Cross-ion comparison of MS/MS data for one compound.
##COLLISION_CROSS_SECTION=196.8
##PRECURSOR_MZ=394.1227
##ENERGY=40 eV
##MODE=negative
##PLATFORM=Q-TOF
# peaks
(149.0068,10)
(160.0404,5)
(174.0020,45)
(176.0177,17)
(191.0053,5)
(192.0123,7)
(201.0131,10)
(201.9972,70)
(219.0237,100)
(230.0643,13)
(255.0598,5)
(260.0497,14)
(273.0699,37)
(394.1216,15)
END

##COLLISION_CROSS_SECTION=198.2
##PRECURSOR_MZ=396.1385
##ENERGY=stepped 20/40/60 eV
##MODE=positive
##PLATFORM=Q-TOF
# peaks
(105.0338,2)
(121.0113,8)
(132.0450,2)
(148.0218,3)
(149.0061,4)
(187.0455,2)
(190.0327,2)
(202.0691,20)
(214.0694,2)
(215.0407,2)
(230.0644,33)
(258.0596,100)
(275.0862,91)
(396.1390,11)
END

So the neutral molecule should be 395.1300 from 394.1227 as [M-H]-; 395.1312 from 396.1385 as [M+H]+.
- Formula: C21H21N3O3S
- Assign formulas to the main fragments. from the [M+H]+ precursor, 275.0862 C14H15N2O2S+, 258.0596 C14H12NO2S+, 230.0644 C13H12NOS+, 202.0691 C12H12NS+, 121.0113 C7H5S+
- Which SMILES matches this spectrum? CCC(C)(NC(=O)c1ccccc1)c1nc(-c2ccc(O)c(C(N)=O)c2)cs1
